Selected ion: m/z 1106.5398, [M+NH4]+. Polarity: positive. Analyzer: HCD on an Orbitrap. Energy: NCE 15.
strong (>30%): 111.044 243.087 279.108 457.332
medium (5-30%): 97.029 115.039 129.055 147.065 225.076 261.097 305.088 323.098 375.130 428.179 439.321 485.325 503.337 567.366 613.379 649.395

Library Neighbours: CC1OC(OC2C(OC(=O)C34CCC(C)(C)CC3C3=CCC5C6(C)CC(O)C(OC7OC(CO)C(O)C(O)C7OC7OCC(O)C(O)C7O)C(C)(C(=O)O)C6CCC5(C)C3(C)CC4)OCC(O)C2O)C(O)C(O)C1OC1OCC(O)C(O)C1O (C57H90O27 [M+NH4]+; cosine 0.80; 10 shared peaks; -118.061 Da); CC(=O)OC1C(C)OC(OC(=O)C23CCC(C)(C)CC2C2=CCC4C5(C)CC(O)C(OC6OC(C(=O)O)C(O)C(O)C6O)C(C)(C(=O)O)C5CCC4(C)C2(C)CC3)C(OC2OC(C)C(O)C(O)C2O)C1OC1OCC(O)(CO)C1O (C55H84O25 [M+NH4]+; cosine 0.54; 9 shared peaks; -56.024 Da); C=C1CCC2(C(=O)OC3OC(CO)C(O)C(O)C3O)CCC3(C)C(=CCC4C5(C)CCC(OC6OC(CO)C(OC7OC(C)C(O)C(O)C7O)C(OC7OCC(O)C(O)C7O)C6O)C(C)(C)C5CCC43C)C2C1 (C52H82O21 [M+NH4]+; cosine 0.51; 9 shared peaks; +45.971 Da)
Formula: C52H80O24
Class: Lipids and lipid-like molecules > Prenol lipids > Terpene glycosides
Np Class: Terpenoids; Triterpenoids; Oleanane triterpenoids
Smiles: CC1OC(OC2C(OC(=O)C34CCC(C)(C)CC3C3=CCC5C6(C)CC(O)C(OC7OC(C(=O)O)C(O)C(O)C7O)C(C)(C(=O)O)C6CCC5(C)C3(C)CC4)OCC(O)C2O)C(O)C(O)C1OC1OCC(O)C(O)C1O
Name: 3-GluA-28-Xyl(1-4)Rha(1-2)Ara Medicagenic acid (NMR)
